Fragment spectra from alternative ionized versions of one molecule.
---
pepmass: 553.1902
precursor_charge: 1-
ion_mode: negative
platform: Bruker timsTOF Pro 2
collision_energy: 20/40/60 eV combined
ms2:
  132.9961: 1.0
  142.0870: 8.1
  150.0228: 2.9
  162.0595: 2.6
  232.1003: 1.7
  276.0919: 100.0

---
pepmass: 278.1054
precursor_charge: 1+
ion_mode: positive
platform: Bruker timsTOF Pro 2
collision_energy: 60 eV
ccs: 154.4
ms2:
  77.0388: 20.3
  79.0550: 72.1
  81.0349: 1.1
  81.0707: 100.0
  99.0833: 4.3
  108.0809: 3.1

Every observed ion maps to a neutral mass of 277.0987 from 553.1902 as [2M-H]-; 277.0981 from 278.1054 as [M+H]+.
{"formula": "C11H19NO5S", "fragments": "from the [2M-H]- precursor, 276.0919 C11H18NO5S-, 142.0870 C7H12NO2-", "smiles": "C1(NS(=O)(=O)C2CCOC2)CCC(C(=O)O)CC1"}
